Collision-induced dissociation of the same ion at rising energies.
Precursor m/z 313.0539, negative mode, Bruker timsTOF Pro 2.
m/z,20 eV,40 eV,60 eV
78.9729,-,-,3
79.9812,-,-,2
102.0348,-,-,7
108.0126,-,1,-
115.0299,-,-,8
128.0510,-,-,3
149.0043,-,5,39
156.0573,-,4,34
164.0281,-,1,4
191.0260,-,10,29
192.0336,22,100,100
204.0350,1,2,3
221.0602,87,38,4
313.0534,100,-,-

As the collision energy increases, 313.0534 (C12H14ClN4O2S-) gives way to 192.0336 (C9H7ClN3-) as the dominant ion.
ADDUCT: [M-H]-
FORMULA: C12H15ClN4O2S
SMILES: Clc1ccc(-c2n[nH]c(CCNS(=O)(=O)CC)n2)cc1
